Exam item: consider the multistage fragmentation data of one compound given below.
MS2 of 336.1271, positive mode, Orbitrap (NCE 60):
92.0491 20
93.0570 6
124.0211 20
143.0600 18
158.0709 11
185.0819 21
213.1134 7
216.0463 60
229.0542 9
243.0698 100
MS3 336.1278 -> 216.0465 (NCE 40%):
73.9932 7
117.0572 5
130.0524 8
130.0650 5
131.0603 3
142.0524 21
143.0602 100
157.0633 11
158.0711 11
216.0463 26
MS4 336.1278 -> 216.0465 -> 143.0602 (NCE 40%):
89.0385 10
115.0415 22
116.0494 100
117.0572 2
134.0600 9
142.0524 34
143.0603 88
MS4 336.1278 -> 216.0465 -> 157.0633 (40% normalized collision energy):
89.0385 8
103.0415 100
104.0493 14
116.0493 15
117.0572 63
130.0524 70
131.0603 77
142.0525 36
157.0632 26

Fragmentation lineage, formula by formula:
C18H18N5S+ -(C8H10N)-> C10H8N4S+ -(CHNS)-> C9H7N3+
Q: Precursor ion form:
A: [M+H]+
Q: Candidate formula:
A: C18H17N5S
Q: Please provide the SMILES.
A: c1cccc2[nH]cc(-c3nnc(SCc4cccnc4)n3CC)c12
